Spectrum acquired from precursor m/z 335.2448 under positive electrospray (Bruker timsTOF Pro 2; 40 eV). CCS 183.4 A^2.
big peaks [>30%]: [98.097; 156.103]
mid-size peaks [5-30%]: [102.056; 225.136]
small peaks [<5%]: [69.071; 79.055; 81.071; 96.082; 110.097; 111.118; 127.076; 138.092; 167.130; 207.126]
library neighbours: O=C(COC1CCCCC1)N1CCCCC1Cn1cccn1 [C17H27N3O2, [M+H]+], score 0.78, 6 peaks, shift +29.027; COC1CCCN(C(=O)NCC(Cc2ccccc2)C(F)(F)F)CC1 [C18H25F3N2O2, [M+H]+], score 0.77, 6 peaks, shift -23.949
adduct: [M+H]+
formula: C18H30N4O2
fragments: 225.136 C10H17N4O2+, 156.103 C8H14NO2+, 98.097 C6H12N+
smiles: CCC1CCCCC1OCC(=O)N1CCCC(Cn2cncn2)C1
